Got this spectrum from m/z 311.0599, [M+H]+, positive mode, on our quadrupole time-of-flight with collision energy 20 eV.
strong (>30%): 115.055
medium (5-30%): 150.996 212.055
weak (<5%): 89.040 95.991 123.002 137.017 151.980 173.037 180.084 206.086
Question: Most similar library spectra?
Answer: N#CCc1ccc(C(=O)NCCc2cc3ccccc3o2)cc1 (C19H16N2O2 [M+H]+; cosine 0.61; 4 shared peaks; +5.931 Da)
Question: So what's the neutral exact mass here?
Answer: 310.0524
Question: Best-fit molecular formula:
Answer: C15H10N4O2S
Question: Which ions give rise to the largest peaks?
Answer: 115.055 C9H7+
Question: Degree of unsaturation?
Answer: 13
Question: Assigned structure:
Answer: O=C(OCC#Cc1ccccc1)c1sccc1-n1cnnn1
